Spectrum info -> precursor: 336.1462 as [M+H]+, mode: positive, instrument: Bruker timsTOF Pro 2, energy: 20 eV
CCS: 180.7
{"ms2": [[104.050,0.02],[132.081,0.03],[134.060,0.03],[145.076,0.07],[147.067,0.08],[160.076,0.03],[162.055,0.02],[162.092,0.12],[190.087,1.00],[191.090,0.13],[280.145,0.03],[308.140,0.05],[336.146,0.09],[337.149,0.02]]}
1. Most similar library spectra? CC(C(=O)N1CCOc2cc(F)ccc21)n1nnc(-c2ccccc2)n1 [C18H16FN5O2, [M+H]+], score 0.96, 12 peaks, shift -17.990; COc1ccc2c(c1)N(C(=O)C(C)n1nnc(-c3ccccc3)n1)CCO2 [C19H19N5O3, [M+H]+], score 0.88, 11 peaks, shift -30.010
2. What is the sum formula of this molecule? C18H17N5O2
3. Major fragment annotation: 190.087 C11H12NO2+, 162.092 C10H12NO+, 147.067 C7H7N4+
4. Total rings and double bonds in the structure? 13
5. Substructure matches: amide, benzene ring
6. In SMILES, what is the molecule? CC(C(=O)N1CCOc2ccccc21)n1nnc(-c2ccccc2)n1
